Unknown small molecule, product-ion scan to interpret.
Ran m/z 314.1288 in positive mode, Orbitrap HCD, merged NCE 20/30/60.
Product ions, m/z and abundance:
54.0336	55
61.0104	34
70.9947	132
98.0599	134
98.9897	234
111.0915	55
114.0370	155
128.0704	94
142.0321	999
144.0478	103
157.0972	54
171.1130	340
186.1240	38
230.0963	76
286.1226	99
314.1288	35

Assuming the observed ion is [M+H]+, M is 314.1288 - 1.0073 = 313.1215 Da.
Q: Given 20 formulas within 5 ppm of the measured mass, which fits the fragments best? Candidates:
C9H20FN5O4S -1.5 ppm, 79%
C12H19N5O3S +2.1 ppm, 76%
C10H24N3O4PS -3.2 ppm, 73%
C11H21ClFN3O4 +3.4 ppm, 33%
C11H24ClN3O3S -3.7 ppm, 31%
Tie-break: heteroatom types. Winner C12H19N5O3S (+2.1 ppm, RDBE 6); runner-up C9H20FN5O4S needs more element kinds.
Interpreting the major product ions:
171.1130 C8H15N2O2+, loss of C4H5N3OS
128.0704 C6H10NO2+, loss of C6H10N4OS
111.0915 C6H11N2+, loss of C6H9N3O3S
98.0599 C5H8NO+, loss of C7H12N4O2S
54.0336 C3H4N+, loss of C9H16N4O3S
Answer: C12H19N5O3S, COC(=O)N1CCN(CCNC(=O)c2snnc2C)CC1
